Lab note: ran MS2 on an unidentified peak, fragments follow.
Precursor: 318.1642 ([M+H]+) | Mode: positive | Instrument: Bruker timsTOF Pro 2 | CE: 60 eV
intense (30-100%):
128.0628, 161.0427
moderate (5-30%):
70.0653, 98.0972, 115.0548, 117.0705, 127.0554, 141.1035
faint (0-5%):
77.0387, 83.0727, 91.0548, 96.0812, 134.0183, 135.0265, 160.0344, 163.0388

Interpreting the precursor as [M+H]+ gives M = 318.1642 - 1.0073, i.e. 317.1569 Da.
Searched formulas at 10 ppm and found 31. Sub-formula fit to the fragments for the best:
C17H23N3OS +2.3 ppm, 99%
C14H21F2N3O3 +5.8 ppm, 90%
C10H20FN9S +7.2 ppm, 96%
Tie-break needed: C17H23N3OS = C10H20FN9S on fragment coverage. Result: C17H23N3OS (+2.3 ppm, RDBE 8).
Taking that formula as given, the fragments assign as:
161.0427 C10H9S+, loss of C7H15N3O
141.1035 C7H13N2O+, loss of C10H11NS
98.0972 C6H12N+, loss of C11H12N2OS
70.0653 C4H8N+, loss of C13H16N2OS
Observed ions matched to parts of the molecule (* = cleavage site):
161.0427 *C(C)c1csc2ccccc12
141.1035 *C(=O)NC1CCN(C)CC1
98.0972 *C1CCN(C)CC1
Result: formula C17H23N3OS, SMILES CC(NC(=O)NC1CCN(C)CC1)c1csc2ccccc12
